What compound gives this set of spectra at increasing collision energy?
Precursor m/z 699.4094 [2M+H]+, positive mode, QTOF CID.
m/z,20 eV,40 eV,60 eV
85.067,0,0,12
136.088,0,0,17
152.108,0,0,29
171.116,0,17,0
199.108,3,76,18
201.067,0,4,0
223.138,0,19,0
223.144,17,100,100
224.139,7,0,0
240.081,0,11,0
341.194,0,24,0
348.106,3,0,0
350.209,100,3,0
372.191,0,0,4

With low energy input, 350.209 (C18H28N3O4+) is the prominent product ion; with high energy input, 223.144 (C12H19N2O2+) is.
MS2 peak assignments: 350.209 C18H28N3O4+, 223.144 C12H19N2O2+, 199.108 C9H15N2O3+, 152.108 C9H14NO+, 136.088 C7H10N3+. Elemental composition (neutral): C18H27N3O4. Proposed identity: (2S)-N-[2-(4-methoxyphenyl)ethyl]-2-({[(oxolan-2-yl)methyl]carbamoyl}amino)propanamide. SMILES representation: C(=O)(NCCc1ccc(OC)cc1)C(C)NC(=O)NCC1CCCO1.
